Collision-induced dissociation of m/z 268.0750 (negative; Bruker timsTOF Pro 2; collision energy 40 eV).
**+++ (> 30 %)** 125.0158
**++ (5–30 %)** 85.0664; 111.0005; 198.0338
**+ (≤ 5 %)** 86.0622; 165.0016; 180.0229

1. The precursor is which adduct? [M-H]-
2. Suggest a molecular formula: C13H16ClNO3
3. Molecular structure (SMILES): CC(C)C(=O)N(CC(=O)O)Cc1ccc(Cl)cc1
4. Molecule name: 2-{N-[(4-chlorophenyl)methyl]-2-methylpropanamido}acetic acid
